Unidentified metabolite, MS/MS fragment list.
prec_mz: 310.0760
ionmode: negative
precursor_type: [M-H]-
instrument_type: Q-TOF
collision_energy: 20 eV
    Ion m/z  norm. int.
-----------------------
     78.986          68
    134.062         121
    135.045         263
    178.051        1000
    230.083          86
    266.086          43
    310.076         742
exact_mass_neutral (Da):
311.0827
Composition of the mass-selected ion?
C14H16NO5S-
Which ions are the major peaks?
230.083 C13H12NO3-; 178.051 C9H8NO3-; 135.045 C8H7O2-; 134.062 C8H8NO-; 78.986 CH3O2S-
Composition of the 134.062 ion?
C8H8NO-
What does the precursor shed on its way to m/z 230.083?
CH4O2S
Neutral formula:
C14H17NO5S
Degree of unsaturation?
7
Notes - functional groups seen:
carboxylic acid; amide; benzene ring
Write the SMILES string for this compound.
CC1(NC(=O)Cc2cccc(C(=O)O)c2)CCS(=O)(=O)C1
